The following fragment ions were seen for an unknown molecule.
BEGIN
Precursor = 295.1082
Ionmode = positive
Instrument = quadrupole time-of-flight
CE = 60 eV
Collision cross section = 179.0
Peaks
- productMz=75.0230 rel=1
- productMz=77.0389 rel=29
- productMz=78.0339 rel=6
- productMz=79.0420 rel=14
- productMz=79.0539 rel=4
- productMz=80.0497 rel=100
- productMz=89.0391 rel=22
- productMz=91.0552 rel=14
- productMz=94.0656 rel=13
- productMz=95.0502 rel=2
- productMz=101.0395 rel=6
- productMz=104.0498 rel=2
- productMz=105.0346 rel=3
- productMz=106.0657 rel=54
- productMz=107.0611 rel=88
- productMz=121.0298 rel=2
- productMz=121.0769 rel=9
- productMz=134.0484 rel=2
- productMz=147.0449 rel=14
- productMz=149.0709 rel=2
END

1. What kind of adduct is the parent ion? [M+H]+
2. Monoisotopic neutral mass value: 294.1004
3. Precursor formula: C17H15N2O3+
4. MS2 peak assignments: 107.0611 C6H7N2+; 106.0657 C7H8N+; 80.0497 C5H6N+
5. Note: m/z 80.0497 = C5H6N+
6. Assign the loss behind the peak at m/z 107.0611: C11H8O3
7. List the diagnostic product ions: 77.0389 = phenyl
8. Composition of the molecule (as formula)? C17H14N2O3
9. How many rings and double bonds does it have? 12
10. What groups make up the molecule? amide; benzene ring; pyridine
11. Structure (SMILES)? CC(NC(=O)c1cc(=O)c2ccccc2o1)c1ccncc1
12. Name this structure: 4-oxo-N-[1-(pyridin-4-yl)ethyl]-4H-chromene-2-carboxamide
